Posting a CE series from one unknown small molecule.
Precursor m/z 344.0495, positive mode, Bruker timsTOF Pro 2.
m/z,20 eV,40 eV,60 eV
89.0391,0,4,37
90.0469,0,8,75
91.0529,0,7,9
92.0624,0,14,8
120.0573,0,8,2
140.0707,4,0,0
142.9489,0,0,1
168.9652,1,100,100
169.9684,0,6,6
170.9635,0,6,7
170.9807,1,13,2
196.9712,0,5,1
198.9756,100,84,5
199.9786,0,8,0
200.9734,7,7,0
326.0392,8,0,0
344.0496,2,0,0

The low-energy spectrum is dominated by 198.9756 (C8H8BrO+), the high-energy spectrum by 168.9652 (C7H6Br+).
- Selected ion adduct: [M+H]+
- Base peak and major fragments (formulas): 198.9756 C8H8BrO+; 170.9807 C7H8Br+; 168.9652 C7H6Br+; 92.0624 C7H8+; 90.0469 C7H6+; 89.0391 C7H5+
- Anyone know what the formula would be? C14H18BrNO4
- What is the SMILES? COc1ccc(Br)cc1CNC(=O)CCCCC(=O)O
